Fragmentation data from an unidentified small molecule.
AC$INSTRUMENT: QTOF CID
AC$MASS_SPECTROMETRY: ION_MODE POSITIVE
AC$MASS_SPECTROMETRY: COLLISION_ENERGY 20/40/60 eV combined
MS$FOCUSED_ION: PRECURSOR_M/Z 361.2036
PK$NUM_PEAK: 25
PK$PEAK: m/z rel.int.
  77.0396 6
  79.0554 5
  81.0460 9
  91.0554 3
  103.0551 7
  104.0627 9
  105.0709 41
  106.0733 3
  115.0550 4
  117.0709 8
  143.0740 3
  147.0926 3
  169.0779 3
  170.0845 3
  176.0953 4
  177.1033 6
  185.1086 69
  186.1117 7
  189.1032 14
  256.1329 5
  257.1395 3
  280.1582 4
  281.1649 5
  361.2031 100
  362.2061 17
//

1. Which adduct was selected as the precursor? [M+H]+
2. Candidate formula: C22H24N4O
3. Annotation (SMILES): O=C1CCCc2cc(NCc3ccnn3CCc3ccccc3)ccc2N1
4. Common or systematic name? 7-({[1-(2-phenylethyl)-1H-pyrazol-5-yl]methyl}amino)-2,3,4,5-tetrahydro-1H-1-benzazepin-2-one
